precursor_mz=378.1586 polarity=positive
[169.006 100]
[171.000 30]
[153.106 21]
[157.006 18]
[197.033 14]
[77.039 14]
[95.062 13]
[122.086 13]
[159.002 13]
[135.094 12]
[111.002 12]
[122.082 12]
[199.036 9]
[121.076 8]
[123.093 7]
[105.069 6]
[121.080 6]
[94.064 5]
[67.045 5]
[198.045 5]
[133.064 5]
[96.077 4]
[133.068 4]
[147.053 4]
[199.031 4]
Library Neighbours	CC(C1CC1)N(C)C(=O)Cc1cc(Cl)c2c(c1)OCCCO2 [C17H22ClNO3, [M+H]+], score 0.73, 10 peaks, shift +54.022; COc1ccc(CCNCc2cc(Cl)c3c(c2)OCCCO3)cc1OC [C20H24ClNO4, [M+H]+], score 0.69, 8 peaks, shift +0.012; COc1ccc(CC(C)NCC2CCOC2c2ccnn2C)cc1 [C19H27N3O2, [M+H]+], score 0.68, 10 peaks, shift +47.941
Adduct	[M+H]+
Candidate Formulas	C19H24ClN3O3 (+1.9 ppm), C14H29F2NO4S2 (+1.9 ppm), C11H29FN5O2PS2 (+7.7 ppm); 95 CHNOPSFCl formulas within 10 ppm
Formula	C19H24ClN3O3
Fragments	169.006 C8H6ClO2+, 157.006 C7H6ClO2+, 77.039 C6H5+
Smiles	Cn1cc(C2OCCC2CNCc2cc(Cl)c3c(c2)OCCCO3)cn1
Instrument	Bruker timsTOF Pro 2
Collision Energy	60 eV
Ccs	267.4
